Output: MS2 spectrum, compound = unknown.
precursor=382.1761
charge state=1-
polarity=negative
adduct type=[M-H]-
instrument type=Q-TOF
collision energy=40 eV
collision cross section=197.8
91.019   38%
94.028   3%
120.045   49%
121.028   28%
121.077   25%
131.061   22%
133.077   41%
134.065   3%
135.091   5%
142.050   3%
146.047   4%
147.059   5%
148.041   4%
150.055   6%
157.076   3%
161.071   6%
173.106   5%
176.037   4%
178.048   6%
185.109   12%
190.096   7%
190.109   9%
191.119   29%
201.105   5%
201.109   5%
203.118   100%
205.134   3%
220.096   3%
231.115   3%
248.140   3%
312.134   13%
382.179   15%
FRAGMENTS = 203.118 C12H15N2O-, 191.119 C11H15N2O-, 133.077 C8H9N2-, 120.045 C7H6NO-, 91.019 C6H3O-
FORMULA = C21H25N3O4
GROUPS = amide, aniline nitrogen, benzene ring
SMILES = CCCC(=O)Nc1cccc(NCC(=O)NCc2ccc3c(c2)OCO3)c1C
